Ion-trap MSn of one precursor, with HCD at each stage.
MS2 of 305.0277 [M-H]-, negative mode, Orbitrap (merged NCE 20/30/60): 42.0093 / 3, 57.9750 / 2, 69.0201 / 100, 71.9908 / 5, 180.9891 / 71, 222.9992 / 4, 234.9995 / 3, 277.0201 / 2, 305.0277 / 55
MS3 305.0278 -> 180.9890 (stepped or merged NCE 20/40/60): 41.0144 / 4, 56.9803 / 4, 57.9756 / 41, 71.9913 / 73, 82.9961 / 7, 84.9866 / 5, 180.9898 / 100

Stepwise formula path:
C11H9N6OS2- -(C4H4N4O)-> C7H5N2S2-
{"formula": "C11H10N6OS2", "smiles": "O=C(CCn1cnnn1)Nc1nc(-c2cccs2)cs1"}
